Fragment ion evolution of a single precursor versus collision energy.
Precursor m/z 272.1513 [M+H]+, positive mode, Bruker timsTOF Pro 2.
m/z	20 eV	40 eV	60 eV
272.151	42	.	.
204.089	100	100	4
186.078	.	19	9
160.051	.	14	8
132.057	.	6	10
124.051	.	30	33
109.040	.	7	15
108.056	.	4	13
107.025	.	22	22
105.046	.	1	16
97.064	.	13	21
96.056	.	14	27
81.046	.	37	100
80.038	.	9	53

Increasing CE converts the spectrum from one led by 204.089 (C9H10N5O+) to one led by 81.046 (C4H5N2+).
FRAGMENTS: 204.089 C9H10N5O+, 186.078 C9H8N5+, 132.057 C7H6N3+, 124.051 C5H6N3O+, 109.040 C5H5N2O+, 108.056 C5H6N3+, 107.025 C5H3N2O+, 105.046 C6H5N2+
FORMULA: C14H17N5O
SMILES: Cc1c(NC(=O)c2ccnnc2)cnn1C1CCCC1
